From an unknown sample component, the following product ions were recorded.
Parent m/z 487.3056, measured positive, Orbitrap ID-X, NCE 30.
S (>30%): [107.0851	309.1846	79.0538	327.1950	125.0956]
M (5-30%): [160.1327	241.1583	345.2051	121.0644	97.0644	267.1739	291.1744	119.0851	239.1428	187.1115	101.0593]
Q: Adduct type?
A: [M+H]+
Q: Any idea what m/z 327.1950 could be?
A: C21H27O3+
Q: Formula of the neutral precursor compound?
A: C29H42O6
Q: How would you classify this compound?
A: Lipids and lipid-like molecules > Steroids and steroid derivatives > Pregnane steroids
Q: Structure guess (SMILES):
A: CC12CCC(=O)C=C1CCC1C2C(O)CC2(C)C1CCC2(O)C(=O)COC(=O)CCC1CCCC1
Q: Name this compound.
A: Hydrocortisone cypionate
